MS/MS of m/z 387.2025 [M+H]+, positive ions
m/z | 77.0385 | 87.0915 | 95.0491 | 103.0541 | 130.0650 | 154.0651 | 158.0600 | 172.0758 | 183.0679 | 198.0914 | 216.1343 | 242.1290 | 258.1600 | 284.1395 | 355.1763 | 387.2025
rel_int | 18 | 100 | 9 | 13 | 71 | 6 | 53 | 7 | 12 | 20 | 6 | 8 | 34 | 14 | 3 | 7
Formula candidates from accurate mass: C20H26N4O4 (-0.5 ppm), C12H28ClFN8O3 (-1.2 ppm), C15H29F3N4O2S (-2.9 ppm), C21H27FN4S (+3.0 ppm), C13H23FN10O3 (+3.5 ppm); 39 CHNOPSFCl formulas within 5 ppm. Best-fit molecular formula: C20H26N4O4. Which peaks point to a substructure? 130.0650 = indolylmethyl (quinolinium), 77.0385 = phenyl. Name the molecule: (S)-methyl 2-(4-(3-(1H-indol-3-yl)propanoyl)piperazine-1-carboxamido)propanoate. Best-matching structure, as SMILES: N1(C(=O)NC(C)C(=O)OC)CCN(C(=O)CCc2c[nH]c3ccccc23)CC1. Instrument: Orbitrap ID-X, MSn scans merged into one pseudo-MS2. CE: stepped or merged NCE 20/30/40/60.
